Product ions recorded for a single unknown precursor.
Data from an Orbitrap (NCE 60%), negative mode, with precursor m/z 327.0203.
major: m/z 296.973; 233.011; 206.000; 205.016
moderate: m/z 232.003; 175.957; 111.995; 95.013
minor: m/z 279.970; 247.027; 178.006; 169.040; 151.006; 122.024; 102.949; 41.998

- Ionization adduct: [M-H]-
- Which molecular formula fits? C13H13ClN2O4S
- Degrees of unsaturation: 8
- What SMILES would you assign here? COc1ccc(OC)c(NS(=O)(=O)c2ccc(Cl)nc2)c1
- Proper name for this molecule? 6-chloro-N-(2,5-dimethoxyphenyl)-3-pyridinesulfonamide
